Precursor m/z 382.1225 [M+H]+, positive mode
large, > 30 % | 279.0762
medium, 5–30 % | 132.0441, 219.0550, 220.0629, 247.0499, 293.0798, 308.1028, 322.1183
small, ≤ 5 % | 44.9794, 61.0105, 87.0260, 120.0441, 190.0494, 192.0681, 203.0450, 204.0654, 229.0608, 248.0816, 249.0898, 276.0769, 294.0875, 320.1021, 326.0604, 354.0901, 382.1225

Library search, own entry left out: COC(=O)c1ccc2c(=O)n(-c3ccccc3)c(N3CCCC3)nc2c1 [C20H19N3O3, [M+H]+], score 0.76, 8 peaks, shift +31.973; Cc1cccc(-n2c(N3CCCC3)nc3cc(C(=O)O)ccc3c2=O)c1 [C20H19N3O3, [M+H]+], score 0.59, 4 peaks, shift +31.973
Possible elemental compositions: C13H19N9OS2 (-0.5 ppm), C10H24ClN3O10 (+0.5 ppm), C20H19N3O3S (+1.3 ppm), C9H20Cl2F3N9 (-4.9 ppm); 65 CHNOPSFCl formulas within 5 ppm
Formula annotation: C20H19N3O3S
Which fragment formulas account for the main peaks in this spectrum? 308.1028 C17H14N3O3+, 279.0762 C16H11N2O3+, 219.0550 C14H7N2O+
Elucidated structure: COC(=O)c1ccc2c(=O)n(-c3ccccc3)c(N3CCSCC3)nc2c1
Instrument: Orbitrap ID-X
Energy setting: NCE 60
